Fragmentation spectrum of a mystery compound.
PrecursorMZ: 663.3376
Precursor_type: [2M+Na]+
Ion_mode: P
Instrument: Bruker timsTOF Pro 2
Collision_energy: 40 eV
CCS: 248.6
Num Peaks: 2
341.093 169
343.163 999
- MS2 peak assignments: 343.163 C17H24N2NaO4+
- Which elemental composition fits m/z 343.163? C17H24N2NaO4+
- Which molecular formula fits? C17H24N2O4
- DBE: 7
- Notes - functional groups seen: amide, alcohol, benzene ring, piperidine
- Propose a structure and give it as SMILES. C1(O)(CC(N)=O)CCCN(C(=O)COc2ccc(CC)cc2)C1
